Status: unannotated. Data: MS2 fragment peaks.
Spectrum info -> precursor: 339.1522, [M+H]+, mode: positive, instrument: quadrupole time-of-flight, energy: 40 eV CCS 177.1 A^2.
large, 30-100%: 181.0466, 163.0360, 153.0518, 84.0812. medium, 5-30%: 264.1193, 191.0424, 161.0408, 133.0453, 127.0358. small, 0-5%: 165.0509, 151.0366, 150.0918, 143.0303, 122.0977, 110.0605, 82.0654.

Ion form [M+H]+; neutral M computed as 339.1522 - 1.0073 = 338.1449.
formula_candidates=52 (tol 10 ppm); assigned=C17H20F2N2O3; error=+2.1 ppm; rdbe=8
Identify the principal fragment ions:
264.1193 C15H16F2NO+, loss of glycine (C2H5NO2)
181.0466 C10H7F2O+, loss of C7H14N2O2
163.0360 C10H5F2+, loss of C7H16N2O3
153.0518 C9H7F2+, loss of C8H14N2O3
151.0366 C9H5F2+, loss of C8H16N2O3
133.0453 C9H6F+, loss of C8H15FN2O3
127.0358 C7H5F2+, loss of C10H16N2O3
84.0812 C5H10N+, loss of C12H11F2NO3
82.0654 C5H8N+, loss of C12H13F2NO3
Putative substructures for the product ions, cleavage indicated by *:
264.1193 *C1(C)CCN(C(=O)C2CC2c2ccc(F)cc2F)C1
181.0466 *C(=O)C1CC1c1ccc(F)cc1F
153.0518 *C1CC1c1ccc(F)cc1F
151.0366 *C1CC1c1ccc(F)cc1F
Conclusion: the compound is CC1(NCC(=O)O)CCN(C(=O)C2CC2c2ccc(F)cc2F)C1, formula C17H20F2N2O3.
